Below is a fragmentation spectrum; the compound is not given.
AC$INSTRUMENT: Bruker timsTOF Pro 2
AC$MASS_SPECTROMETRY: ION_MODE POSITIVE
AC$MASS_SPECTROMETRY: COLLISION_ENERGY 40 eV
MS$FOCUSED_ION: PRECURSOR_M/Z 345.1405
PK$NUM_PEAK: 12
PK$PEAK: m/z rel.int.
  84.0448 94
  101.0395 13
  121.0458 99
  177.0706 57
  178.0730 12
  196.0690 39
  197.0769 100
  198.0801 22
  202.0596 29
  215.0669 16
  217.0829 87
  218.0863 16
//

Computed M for [M+H]+: 345.1405 - 1.0073 = 344.1332
Formula: C19H18F2N2O2, -1.2 ppm, RDBE 11 (one of 72 candidates at 10 ppm).
Diagnostic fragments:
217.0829 C14H11F2+, loss of C5H8N2O2
215.0669 C14H9F2+, loss of C5H10N2O2
177.0706 C11H10FO+, loss of C8H9FN2O
84.0448 C4H6NO+, loss of C15H13F2NO
Compound: O=C1CCC(C(=O)NC(Cc2cccc(F)c2)c2cccc(F)c2)N1; Formula: C19H18F2N2O2
